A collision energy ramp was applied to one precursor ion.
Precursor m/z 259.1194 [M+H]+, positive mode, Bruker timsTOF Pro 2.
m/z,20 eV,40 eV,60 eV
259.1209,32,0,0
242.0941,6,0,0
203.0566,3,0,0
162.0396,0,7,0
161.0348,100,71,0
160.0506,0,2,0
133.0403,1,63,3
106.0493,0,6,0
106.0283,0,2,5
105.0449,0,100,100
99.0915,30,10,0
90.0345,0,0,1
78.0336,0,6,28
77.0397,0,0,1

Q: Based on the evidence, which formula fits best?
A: C13H14N4O2
Q: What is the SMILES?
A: CC(C)Cc1noc(-c2cccc3[nH]c(=O)[nH]c23)n1
